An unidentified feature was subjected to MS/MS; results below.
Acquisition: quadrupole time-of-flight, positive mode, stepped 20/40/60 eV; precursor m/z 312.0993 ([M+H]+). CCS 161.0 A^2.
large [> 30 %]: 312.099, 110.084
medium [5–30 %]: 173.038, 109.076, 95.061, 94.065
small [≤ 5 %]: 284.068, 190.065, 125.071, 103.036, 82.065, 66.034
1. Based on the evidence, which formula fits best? C11H16F3N3O2S
2. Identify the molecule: 1,3,5-trimethyl-N-[1-(trifluoromethyl)cyclobutyl]-1H-pyrazole-4-sulfonamide
3. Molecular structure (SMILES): c1(S(=O)(=O)NC2(C(F)(F)F)CCC2)c(C)nn(C)c1C
